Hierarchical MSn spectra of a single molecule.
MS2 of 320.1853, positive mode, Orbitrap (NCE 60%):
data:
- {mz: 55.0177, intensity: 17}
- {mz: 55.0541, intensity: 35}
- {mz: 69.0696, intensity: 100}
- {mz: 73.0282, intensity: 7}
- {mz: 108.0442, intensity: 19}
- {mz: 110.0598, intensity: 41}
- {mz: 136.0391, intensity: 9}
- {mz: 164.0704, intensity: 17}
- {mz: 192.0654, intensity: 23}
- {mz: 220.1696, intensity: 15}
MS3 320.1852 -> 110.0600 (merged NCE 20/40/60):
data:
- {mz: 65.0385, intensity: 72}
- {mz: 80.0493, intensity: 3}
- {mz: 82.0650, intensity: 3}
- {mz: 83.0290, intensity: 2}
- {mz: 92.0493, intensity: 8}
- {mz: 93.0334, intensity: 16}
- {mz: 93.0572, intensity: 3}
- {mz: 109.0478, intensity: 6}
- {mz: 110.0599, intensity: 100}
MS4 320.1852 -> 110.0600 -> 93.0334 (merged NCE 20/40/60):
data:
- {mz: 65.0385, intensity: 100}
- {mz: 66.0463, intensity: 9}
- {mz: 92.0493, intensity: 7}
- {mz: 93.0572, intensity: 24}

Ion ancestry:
C18H26NO4+ -(C12H18O3)-> C6H8NO+ -(H3N)-> C6H5O+
- What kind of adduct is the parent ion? [M+H]+
- Formula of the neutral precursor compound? C18H25NO4
- Which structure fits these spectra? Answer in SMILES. C(CC(=O)Nc1ccc(OCCC2CCCCC2)cc1)C(=O)O
- Name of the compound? 4-[4-(2-cyclohexylethoxy)anilino]-4-oxobutanoic acid
